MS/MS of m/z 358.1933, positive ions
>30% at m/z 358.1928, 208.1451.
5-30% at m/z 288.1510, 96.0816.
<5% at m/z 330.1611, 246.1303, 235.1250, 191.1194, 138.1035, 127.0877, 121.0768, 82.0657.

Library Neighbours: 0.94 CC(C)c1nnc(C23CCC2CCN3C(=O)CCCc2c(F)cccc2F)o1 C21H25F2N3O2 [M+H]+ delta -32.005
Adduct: [M+H]+
Candidate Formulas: C13H24FN9S (+0.2 ppm), C20H24FN3O2 (+2.2 ppm), C25H24FN (-9.1 ppm); 47 CHNOPSFCl formulas within 10 ppm
Formula: C20H24FN3O2
Groups: amide, benzene ring, pyrrolidine, aryl fluoride
Smiles: CC(C)c1nnc(C23CCC2CCN3C(=O)CCc2ccc(F)cc2)o1
Instrument: Bruker timsTOF Pro 2
Collision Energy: 20 eV
Ccs: 179.9
